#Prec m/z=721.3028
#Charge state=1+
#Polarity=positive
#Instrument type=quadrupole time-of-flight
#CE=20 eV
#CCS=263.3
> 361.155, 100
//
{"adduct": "[2M+H]+", "formula": "C22H20N2O3"}
